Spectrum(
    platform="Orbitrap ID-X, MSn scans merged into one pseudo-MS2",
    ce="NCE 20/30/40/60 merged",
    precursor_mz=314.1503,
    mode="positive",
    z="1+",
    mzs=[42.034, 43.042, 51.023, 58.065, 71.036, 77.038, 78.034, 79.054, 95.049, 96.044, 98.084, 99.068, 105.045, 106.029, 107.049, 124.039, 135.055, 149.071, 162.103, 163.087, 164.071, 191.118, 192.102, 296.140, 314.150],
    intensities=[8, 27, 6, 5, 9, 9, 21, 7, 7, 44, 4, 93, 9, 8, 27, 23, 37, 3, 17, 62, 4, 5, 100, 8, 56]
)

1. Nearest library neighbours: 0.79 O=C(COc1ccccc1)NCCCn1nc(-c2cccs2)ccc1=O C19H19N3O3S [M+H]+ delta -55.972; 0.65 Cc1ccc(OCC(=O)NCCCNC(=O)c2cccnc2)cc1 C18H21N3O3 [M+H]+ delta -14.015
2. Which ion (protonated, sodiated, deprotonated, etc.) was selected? [M+H]+
3. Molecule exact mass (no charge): 313.1426
4. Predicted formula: C17H19N3O3
5. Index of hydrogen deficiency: 10
6. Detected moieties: amide, benzene ring, pyridine
7. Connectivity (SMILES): O=C(COc1ccccc1)NCCCNC(=O)c1ccccn1
8. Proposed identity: N-{3-[(2-phenoxyacetyl)amino]propyl}-2-pyridinecarboxamide
